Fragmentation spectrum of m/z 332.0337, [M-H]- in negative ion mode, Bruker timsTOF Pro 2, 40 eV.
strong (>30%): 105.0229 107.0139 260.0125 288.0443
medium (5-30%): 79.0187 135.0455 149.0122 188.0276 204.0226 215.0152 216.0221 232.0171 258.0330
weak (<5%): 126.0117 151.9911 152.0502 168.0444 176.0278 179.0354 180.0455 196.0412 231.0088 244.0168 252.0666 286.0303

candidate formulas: C16H12ClNO5 (+1.7 ppm), C12H13F2N3O2S2 (-2.2 ppm), C9H14F3N3O3S2 (-5.7 ppm), C7H8F5N7OS (-6.4 ppm), C12H13ClF5NS (+9.7 ppm); 93 CHNOPSFCl formulas within 10 ppm
formula: C16H12ClNO5
smiles: O=C(Nc1cc(Cl)ccc1C(=O)O)c1ccc2c(c1)OCCO2
name: 4-chloro-2-(2,3-dihydro-1,4-benzodioxine-6-amido)benzoic acid
